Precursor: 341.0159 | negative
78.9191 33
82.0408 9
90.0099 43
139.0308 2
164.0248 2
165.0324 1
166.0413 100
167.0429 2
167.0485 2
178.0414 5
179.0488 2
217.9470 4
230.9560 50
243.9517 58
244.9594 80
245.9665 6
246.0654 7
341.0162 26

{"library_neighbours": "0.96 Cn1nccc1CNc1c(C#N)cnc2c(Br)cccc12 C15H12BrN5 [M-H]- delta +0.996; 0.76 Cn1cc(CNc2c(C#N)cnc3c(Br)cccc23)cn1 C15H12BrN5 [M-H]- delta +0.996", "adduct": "[M-H]-", "formula": "C14H11BrN6", "precursor_ion": "C14H10BrN6-", "rdbe": "12", "smiles": "Cn1cnc(CNc2c(C#N)cnc3c(Br)cccc23)n1", "instrument": "Bruker timsTOF Pro 2", "collision_energy": "40 eV", "ccs": "174.1"}
